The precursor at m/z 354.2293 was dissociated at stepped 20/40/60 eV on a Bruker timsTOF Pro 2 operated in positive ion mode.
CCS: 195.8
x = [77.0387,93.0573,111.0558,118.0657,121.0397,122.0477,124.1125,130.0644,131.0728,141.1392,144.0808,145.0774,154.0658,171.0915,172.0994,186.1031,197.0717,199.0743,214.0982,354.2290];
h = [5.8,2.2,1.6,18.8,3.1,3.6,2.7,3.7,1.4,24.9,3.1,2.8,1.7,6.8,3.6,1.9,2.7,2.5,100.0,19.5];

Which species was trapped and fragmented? [M+H]+. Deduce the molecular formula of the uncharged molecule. C20H27N5O. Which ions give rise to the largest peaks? 214.0982 C12H12N3O+; 171.0915 C11H11N2+; 141.1392 C8H17N2+. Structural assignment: Cc1nn(-c2ccccc2)c(C)c1NC(=O)N1CC2CCCN2CC1C. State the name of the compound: N-(3,5-dimethyl-1-phenyl-1H-pyrazol-4-yl)-3-methyl-octahydropyrrolo[1,2-a]pyrazine-2-carboxamide.
